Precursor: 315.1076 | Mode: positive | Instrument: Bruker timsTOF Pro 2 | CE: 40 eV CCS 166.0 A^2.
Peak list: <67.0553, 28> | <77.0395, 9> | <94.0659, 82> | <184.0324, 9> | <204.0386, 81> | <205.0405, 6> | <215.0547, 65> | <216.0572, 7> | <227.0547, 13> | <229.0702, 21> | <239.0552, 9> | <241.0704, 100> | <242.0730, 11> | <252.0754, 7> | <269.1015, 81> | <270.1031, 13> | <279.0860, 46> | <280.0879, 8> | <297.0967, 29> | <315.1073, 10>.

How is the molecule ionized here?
[M+H]+
Proposed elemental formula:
C13H13F3N4O2
Label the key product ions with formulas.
269.1015 C12H12F3N4+, 241.0704 C10H8F3N4+, 215.0547 C8H6F3N4+
Sum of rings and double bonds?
8
Enter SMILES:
O=C(O)C1CCCN(c2nccn3nc(C(F)(F)F)cc23)C1
